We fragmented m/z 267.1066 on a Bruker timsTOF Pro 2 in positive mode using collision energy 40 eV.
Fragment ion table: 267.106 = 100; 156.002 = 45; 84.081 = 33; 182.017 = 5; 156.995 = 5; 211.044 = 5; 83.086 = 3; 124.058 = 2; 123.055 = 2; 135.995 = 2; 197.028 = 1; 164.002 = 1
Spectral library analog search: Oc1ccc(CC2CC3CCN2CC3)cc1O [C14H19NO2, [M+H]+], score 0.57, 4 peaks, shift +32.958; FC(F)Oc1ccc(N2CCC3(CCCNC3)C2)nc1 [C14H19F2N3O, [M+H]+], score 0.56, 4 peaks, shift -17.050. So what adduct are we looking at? [M+H-H2O]+. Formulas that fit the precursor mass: C11H19ClF2N2O2 (-1.5 ppm), C14H18ClFN2O (+2.5 ppm), C7H20N6O2S2 (+3.4 ppm), C14H21ClN2S (-5.3 ppm), C17H17ClN2 (+6.6 ppm); 30 CHNOPSFCl formulas within 10 ppm. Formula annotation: C14H18ClFN2O. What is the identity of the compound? 2-[1-(2-chloro-3-fluorobenzoyl)piperidin-2-yl]ethan-1-amine. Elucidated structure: NCCC1CCCCN1C(=O)c1cccc(F)c1Cl.
